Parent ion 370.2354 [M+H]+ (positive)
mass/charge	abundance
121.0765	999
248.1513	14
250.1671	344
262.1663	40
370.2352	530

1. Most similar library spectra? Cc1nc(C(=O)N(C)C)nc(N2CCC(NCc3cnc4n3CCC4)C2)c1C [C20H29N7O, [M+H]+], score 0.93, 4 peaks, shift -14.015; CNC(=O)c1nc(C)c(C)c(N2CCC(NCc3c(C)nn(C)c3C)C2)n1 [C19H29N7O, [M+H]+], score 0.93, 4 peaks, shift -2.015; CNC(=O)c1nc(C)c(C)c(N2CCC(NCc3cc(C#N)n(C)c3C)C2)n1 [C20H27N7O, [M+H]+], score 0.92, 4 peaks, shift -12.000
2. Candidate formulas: C19H27N7O (+1.1 ppm), C16H37ClN3O2P (-8.3 ppm), C17H34F2NO3P (+10.0 ppm); 36 CHNOPSFCl formulas within 10 ppm
3. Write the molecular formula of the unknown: C19H27N7O
4. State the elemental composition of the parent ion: C19H28N7O+
5. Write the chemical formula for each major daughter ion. 262.1663 C13H20N5O+, 250.1671 C12H20N5O+, 121.0765 C7H9N2+
6. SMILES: CNC(=O)c1nc(C)c(C)c(N2CCC(NCc3cnc4n3CCC4)C2)n1
7. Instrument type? Bruker timsTOF Pro 2
8. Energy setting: 20 eV
9. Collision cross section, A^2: 186.2
